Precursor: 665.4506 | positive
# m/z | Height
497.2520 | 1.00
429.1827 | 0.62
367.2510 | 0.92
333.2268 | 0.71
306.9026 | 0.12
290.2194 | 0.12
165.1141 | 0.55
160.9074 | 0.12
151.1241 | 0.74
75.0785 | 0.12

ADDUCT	[2M+H]+
NEUTRAL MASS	332.2212
FORMULA	C18H28N4O2
FRAGMENTS	333.2268 C18H29N4O2+, 165.1141 C8H13N4+
GROUPS	amide; alcohol
SMILES	CC1(C)CCC(=CC(=O)NCC2CC(c3nnc[nH]3)CC2O)CC1
INSTRUMENT	Bruker timsTOF Pro 2
COLLISION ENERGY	40 eV
CCS	262.0
